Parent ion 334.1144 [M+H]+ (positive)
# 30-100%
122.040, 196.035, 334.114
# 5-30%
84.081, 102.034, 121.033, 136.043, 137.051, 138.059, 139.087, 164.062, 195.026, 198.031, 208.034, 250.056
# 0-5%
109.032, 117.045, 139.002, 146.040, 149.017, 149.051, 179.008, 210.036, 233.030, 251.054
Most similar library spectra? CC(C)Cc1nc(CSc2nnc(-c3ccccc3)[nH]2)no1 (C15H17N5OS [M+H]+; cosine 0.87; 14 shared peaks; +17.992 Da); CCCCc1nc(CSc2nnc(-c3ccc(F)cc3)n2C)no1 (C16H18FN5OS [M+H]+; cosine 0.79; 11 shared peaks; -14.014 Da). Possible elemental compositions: C10H11F4N9 (-0.7 ppm), C15H16FN5OS (+3.5 ppm), C10H16F5N5S (+7.4 ppm), C13H16N7O2P (-9.6 ppm); 63 CHNOPSFCl formulas within 10 ppm. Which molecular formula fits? C15H16FN5OS. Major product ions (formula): 250.056 C10H9FN5S+; 208.034 C9H7FN3S+; 196.035 C8H7FN3S+; 164.062 C8H7FN3+; 139.087 C7H11N2O+. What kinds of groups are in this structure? thioether, benzene ring, aryl fluoride. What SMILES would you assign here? CC(C)Cc1nc(CSc2nnc(-c3ccccc3F)[nH]2)no1. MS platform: Bruker timsTOF Pro 2. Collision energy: 20/40/60 eV combined. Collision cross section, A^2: 176.7.
